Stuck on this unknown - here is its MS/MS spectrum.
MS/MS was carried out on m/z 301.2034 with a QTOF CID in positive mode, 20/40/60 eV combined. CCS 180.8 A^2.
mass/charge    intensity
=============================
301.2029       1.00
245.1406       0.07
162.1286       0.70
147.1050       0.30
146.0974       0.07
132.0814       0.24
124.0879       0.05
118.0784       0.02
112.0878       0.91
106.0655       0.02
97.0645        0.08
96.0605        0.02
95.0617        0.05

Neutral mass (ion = [M+H]+): 301.2034 - 1.0073 = 300.1961 Da.
Elemental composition C17H24N4O (+3.7 ppm, RDBE 8), picked from 11 formulas within 10 ppm.
Can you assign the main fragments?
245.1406 C13H17N4O+, loss of butene (C4H8)
162.1286 C11H16N+, loss of C6H9N3O
147.1050 C10H13N+, loss of C7H12N3O
132.0814 C9H10N+, loss of C8H15N3O
112.0878 C5H10N3+, loss of C12H15NO
Everything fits 2-[(4-tert-butylphenyl)amino]-N-(1,3-dimethyl-1H-pyrazol-5-yl)acetamide, C17H24N4O, SMILES Cc1cc(NC(=O)CNc2ccc(C(C)(C)C)cc2)n(C)n1.
